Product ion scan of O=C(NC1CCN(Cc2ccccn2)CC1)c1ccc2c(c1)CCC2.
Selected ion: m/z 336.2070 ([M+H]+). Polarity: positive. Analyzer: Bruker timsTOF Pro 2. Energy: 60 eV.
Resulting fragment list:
145.0653 (100, C10H9O+), 117.0703 (83, C9H9+), 115.0547 (74, C9H7+), 92.0499 (36, C6H6N+), 91.0547 (28, C7H7+), 93.0574 (12, C6H7N+), 121.0762 (12, C7H9N2+)
